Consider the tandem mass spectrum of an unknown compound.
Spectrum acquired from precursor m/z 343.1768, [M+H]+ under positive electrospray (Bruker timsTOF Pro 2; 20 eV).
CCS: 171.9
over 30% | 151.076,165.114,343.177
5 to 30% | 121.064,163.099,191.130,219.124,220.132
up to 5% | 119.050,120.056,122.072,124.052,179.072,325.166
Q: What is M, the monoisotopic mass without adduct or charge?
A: 342.1692
Q: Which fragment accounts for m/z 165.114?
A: C8H13N4+
Q: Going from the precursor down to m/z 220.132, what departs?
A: C5H5N3O
Q: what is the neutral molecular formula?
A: C18H22N4O3
Q: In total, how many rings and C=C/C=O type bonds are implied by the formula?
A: 10
Q: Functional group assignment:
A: amide, methoxy, benzene ring, piperazine
Q: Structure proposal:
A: COc1ccc(OC(C)C(=O)N2CCN(c3cnccn3)CC2)cc1
